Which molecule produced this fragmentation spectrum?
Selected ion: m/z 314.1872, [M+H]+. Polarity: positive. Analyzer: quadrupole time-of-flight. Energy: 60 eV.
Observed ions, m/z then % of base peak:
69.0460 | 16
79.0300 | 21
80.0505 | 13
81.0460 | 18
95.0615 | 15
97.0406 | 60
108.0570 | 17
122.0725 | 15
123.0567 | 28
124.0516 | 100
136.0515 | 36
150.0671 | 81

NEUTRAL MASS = 313.1790
FORMULA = C18H23N3O2
GROUPS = aniline nitrogen; benzene ring; piperidine
SMILES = CCOc1nccnc1N1CCC(Oc2ccc(C)cc2)CC1
